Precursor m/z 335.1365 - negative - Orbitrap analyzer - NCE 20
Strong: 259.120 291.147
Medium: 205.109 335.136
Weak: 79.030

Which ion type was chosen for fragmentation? [M-H]-. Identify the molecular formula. C15H20N4O5. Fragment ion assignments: 291.147 C14H19N4O3-, 259.120 C13H15N4O2-, 205.109 C10H13N4O-, 79.030 C4H3N2-. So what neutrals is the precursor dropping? CO2 (carbon dioxide) to 291.147. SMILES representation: COCCC(=O)N1CCC(NC(=O)c2cnc(C(=O)O)cn2)CC1.
